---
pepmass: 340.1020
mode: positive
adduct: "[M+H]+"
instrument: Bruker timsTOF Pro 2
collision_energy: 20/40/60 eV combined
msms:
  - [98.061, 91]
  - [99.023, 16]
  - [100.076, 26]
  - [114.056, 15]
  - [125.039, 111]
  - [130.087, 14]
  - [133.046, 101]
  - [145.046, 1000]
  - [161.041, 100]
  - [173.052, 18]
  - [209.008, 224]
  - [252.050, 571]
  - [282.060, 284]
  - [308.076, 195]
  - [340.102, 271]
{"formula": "C16H18FNO4S", "groups": "methoxy, sulfonamide, benzene ring, morpholine, aryl fluoride", "name": "4-[(1-fluoronaphthalen-2-yl)sulfonyl]-2-(methoxymethyl)morpholine", "smiles": "COCC1CN(S(=O)(=O)c2ccc3ccccc3c2F)CCO1"}
